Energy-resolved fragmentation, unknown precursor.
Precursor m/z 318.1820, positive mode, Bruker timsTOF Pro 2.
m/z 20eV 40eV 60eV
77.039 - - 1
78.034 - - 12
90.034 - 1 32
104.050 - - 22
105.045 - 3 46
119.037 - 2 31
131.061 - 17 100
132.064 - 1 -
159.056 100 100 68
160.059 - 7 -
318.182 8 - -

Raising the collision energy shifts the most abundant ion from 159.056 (C9H7N2O+) to 131.061 (C8H7N2+).
{"adduct": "[M+H]+", "fragments": "159.056 C9H7N2O+; 131.061 C8H7N2+; 104.050 C7H6N+; 78.034 C5H4N+", "formula": "C17H23N3O3", "smiles": "COC(=O)CCN(CC(C)C)C(=O)c1nc(C)n2ccccc12"}
